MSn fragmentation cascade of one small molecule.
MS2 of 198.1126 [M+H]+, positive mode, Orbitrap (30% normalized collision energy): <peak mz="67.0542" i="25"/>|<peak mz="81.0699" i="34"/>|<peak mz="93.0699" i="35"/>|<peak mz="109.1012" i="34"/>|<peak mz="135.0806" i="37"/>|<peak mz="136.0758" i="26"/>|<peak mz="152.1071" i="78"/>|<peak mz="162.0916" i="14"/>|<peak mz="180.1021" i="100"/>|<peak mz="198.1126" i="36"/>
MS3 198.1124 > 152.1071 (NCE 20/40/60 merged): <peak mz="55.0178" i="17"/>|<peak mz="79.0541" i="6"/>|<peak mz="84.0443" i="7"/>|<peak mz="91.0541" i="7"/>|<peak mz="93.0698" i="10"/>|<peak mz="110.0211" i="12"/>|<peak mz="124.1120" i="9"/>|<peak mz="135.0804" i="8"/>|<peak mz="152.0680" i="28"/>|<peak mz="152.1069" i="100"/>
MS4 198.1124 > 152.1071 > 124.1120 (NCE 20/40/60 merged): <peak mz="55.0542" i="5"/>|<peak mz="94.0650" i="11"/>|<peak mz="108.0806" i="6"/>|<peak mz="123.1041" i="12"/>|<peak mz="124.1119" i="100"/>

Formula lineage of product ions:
C10H16NO3+ -(CH2O2)-> C9H14NO+ -(CO)-> C8H14N+
{"formula": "C10H15NO3", "smiles": "O=C1CC(C(=O)O)C2CCCCC2N1", "name": "2-oxo-decahydroquinoline-4-carboxylic acid"}
